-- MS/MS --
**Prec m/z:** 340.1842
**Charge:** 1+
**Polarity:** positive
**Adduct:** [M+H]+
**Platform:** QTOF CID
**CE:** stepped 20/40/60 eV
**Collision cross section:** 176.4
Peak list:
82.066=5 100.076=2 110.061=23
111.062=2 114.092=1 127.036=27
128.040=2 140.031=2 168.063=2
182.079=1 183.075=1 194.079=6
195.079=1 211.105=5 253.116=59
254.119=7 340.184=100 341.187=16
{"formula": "C17H23F2N3O2", "smiles": "O=C1CC(NCc2cc(F)ccc2F)CN1CCN1CCOCC1"}
